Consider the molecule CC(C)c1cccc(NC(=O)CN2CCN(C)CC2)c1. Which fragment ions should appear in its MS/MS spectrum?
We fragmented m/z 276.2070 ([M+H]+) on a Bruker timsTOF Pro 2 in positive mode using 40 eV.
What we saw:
msms = [(70.066, 999, "C4H8N+"), (98.084, 261, "C5H10N2+"), (113.108, 724, "C6H13N2+")]
